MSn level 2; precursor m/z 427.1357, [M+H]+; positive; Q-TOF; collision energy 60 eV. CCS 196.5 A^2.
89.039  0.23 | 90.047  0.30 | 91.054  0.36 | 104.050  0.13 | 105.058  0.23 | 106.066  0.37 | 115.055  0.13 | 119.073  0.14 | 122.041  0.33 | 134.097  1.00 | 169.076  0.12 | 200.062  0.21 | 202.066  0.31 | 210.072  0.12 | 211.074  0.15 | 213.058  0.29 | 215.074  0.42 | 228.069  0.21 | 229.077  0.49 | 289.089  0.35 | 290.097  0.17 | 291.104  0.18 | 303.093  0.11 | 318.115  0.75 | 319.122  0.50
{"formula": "C20H19FN6O2S", "fragments": "318.115 C18H13FN5+; 215.074 C11H8FN4+; 213.058 C11H6FN4+; 106.066 C7H8N+; 91.054 C7H7+", "diagnostic_ions": "91.054 = benzyl/tropylium", "smiles": "CCNS(=O)(=O)c1ccc(CNc2ccc3nnc(-c4cccc(F)c4)n3n2)cc1"}
